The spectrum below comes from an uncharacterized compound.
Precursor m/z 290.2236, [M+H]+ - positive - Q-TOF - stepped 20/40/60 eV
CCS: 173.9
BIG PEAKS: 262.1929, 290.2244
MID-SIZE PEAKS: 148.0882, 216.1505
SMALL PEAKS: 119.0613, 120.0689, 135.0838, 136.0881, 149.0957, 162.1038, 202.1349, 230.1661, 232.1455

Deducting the [M+H]+ adduct from the precursor gives 290.2236 - 1.0073 = 289.2163 Da.
With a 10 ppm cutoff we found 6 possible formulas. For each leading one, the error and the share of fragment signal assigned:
C14H28FN3O2 -0.8 ppm, 0%
C15H32NO2P -2.6 ppm, 0%
C17H27N3O +3.2 ppm, 99%
C16H32ClNO -3.2 ppm, 0%
C10H24FN9 +8.5 ppm, 20%
Best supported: C17H27N3O, mass error +3.2 ppm, RDBE 6.
Working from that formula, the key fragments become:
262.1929 C15H24N3O+, loss of ethylene (C2H4)
216.1505 C13H18N3+, loss of C4H10O
202.1349 C12H16N3+, loss of C5H12O
162.1038 C9H12N3+, loss of C8H16O
148.0882 C8H10N3+, loss of C9H18O
Structure: N1(c2cc(C)nc(C3CCC3)n2)CCCC(CC)(CO)C1 (C17H27N3O).
